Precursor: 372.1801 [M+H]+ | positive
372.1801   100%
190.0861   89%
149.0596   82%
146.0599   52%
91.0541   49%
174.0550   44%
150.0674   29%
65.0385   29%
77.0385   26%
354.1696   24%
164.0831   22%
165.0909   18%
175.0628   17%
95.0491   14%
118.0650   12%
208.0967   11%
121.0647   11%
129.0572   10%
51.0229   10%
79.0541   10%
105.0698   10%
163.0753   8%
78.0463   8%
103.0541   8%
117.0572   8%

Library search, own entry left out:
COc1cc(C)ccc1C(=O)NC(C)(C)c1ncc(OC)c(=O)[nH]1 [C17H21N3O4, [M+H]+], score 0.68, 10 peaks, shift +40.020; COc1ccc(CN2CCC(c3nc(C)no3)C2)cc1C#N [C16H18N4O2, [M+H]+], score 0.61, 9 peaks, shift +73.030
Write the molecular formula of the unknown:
C21H25NO5
Motif-indicating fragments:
91.0541 = benzyl/tropylium, 77.0385 = phenyl
Determine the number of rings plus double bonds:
10
Can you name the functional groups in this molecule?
methoxy, benzene ring
Inferred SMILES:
COc1cc2c(cc1OC)C1Cc3ccc(OC)c(OC)c3C[N+]1([O-])CC2
Title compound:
Corynoxidine
In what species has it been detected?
Stephania rotunda, Stephania glabra and 4 more
Instrument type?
Orbitrap ID-X, MSn scans merged into one pseudo-MS2
Collision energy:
NCE 20/40/45/60 merged
